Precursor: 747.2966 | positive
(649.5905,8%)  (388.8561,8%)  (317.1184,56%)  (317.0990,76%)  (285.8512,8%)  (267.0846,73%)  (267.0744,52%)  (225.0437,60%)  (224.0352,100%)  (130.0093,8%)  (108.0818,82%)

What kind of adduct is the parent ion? [2M+H]+
What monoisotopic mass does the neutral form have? 373.1460
Q: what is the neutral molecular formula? C19H23N3O3S
Product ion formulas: 108.0818 C7H10N+
Q: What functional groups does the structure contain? amide, sulfonamide, benzene ring
Suggested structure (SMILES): c1cc2n(c1)CCN(C(=O)c1ccc(S(=O)(=O)NCC=C)cc1)C2CC
Instrument: Bruker timsTOF Pro 2
Collision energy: 60 eV
Collision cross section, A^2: 273.2
